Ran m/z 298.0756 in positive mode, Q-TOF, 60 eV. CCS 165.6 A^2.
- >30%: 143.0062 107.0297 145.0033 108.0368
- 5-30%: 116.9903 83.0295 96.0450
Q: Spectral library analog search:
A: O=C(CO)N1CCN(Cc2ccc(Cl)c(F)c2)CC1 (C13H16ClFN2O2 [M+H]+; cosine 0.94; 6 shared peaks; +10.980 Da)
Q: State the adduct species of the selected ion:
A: [M+H]+
Q: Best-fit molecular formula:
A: C13H13ClFN3O2
Q: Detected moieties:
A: urea; benzene ring; aryl fluoride; aryl chloride
Q: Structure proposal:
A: Cc1cc(CNC(=O)NCc2ccc(F)c(Cl)c2)on1
